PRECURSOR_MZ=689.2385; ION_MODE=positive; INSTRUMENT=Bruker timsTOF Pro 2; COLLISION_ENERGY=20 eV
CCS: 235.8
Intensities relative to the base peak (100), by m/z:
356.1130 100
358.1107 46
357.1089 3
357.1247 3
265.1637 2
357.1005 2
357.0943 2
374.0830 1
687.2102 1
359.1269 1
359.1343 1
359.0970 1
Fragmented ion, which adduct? [2M+Na]+. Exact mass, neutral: 333.1244. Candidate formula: C17H20ClN3O2. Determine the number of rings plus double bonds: 9.
